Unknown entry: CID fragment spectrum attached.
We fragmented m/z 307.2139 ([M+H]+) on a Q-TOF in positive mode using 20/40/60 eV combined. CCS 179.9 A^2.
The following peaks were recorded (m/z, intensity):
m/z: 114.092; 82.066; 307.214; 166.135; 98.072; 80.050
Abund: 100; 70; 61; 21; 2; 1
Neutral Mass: 306.2056
Formula: C16H26N4O2
Smiles: COC1CC(C(=O)Nc2cc(C3CCCC3)nn2C)N(C)C1
